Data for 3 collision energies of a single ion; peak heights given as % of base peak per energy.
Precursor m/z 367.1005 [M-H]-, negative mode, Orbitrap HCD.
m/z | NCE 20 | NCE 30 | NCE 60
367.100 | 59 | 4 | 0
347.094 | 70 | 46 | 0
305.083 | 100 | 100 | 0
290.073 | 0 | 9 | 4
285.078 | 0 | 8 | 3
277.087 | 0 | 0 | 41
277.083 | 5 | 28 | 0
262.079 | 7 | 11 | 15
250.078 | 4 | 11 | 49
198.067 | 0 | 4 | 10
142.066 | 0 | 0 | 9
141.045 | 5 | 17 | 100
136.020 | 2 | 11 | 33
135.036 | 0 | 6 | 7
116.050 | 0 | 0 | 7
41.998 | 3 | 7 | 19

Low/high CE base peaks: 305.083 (C17H10FN4O-) / 141.045 (C9H5N2-).
Question: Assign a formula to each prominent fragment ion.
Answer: 347.094 C19H12FN4O2-, 305.083 C17H10FN4O-, 141.045 C9H5N2-, 136.020 C7H3FNO-, 41.998 CNO-
Question: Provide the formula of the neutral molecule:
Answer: C19H14F2N4O2
Question: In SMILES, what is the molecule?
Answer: c1(F)ccc(NC(=O)Cn2c(-c3nnc(C)o3)cc3ccccc32)c(F)c1
